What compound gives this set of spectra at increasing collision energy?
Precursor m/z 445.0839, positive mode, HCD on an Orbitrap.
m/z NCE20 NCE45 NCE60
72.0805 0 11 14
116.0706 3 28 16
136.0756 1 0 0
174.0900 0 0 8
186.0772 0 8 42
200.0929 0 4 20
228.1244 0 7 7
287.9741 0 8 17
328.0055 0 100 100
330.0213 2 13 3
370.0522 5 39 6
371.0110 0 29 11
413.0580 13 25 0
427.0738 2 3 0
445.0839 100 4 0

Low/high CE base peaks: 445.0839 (C15H22IN6O2+) / 328.0055 (C10H11IN5+).
ADDUCT: [M+H]+
FORMULA: C15H21IN6O2
SMILES: CC(CNc1nccc(-c2cn(C(C)C)nc2I)n1)NC(=O)OC
